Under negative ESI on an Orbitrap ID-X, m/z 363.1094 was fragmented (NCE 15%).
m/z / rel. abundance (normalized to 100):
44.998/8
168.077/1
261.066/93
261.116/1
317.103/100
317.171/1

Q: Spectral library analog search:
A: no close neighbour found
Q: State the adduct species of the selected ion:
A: [M+HCOO]-
Q: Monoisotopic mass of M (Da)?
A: 318.1110
Q: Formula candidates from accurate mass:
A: C10H18N6O4S (+0.5 ppm), C10H24ClFN4S2 (-0.9 ppm), C10H16ClFN8O (-2.4 ppm), C12H19ClF4N2O (-3.2 ppm), C13H22F4S2 (+4.1 ppm); 32 CHNOPSFCl formulas within 5 ppm
Q: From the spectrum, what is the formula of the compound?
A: C10H18N6O4S
Q: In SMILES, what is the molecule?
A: CNS(=O)(=O)N1CCN(C(=O)Cn2ncn(C)c2=O)CC1
